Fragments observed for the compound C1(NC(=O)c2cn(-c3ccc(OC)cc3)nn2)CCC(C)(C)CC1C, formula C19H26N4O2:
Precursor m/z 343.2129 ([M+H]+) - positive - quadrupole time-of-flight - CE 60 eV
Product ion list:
strong (>30%): 105.058 [C7H7N+] 117.058 131.037 [C6H3N4+] 133.053 [C6H5N4+] 146.061 159.032
medium (5-30%): 104.050 116.050 119.050 174.056
CCS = 193.0
